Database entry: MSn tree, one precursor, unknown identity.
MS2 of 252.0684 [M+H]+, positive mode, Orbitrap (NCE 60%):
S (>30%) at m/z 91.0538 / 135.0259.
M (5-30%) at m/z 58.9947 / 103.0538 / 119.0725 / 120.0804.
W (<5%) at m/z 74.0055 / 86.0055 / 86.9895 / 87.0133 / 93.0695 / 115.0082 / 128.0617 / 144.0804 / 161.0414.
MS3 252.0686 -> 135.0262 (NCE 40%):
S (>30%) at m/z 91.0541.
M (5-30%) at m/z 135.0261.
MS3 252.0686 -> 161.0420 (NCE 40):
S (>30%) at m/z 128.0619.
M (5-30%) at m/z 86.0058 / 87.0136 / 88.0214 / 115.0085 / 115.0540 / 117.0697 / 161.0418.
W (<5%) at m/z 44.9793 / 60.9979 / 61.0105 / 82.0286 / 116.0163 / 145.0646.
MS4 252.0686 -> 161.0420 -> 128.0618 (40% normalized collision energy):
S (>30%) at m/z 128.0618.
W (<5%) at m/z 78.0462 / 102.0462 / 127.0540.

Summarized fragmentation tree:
C12H14NO3S+ -(C4H7NO3)-> C8H7S+
C12H14NO3S+ -(C2H5NO3)-> C10H9S+ -(HS)-> C10H8+
What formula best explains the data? C12H13NO3S. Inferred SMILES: O=C(O)C1CSC(Cc2ccccc2)C(=O)N1.
